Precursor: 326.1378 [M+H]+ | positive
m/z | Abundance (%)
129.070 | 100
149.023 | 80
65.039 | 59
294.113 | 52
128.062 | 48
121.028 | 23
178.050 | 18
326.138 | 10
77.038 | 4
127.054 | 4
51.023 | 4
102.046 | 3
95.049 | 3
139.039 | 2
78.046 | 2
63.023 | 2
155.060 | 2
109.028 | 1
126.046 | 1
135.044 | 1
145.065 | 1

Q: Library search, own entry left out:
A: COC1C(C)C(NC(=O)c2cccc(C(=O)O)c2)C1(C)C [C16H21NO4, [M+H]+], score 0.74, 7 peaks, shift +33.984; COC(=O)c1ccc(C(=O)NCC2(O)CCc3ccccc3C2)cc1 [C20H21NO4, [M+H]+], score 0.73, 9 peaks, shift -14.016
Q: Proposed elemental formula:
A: C19H19NO4
Q: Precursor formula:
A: C19H20NO4+
Q: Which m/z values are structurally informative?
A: 77.038 = phenyl
Q: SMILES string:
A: COC1(CNC(=O)c2ccc3c(c2)OCO3)Cc2ccccc2C1
Q: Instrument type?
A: Orbitrap ID-X, MSn scans merged into one pseudo-MS2
Q: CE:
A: NCE 15/20/40/60 merged
